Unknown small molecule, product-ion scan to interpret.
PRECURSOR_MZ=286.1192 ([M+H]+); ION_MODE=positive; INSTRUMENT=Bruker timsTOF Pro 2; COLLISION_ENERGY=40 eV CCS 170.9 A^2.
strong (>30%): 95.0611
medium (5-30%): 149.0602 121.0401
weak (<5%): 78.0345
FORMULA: C15H15N3O3
SMILES: O=C(NCc1cccc2c1OCCO2)Nc1ccncc1
NAME: 3-[(2,3-dihydro-1,4-benzodioxin-5-yl)methyl]-1-(pyridin-4-yl)urea
